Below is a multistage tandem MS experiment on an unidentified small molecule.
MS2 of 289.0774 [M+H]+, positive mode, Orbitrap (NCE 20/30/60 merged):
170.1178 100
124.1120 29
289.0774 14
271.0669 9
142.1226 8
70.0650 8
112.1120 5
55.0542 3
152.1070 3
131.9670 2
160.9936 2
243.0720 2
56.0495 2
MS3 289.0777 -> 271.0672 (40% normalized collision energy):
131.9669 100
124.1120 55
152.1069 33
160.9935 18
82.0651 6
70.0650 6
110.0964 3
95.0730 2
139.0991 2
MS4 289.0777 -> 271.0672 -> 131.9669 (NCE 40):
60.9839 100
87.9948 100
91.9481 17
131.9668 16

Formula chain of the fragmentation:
C12H18ClN2O2S+ -(H2O)-> C12H16ClN2OS+ -(C8H13NO)-> C4H3ClNS+
What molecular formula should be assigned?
C12H17ClN2O2S
Predicted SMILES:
CCC1(C(=O)O)CCN(Cc2ncc(Cl)s2)CC1
Known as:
1-[(5-chloro-1,3-thiazol-2-yl)methyl]-4-ethylpiperidine-4-carboxylic acid
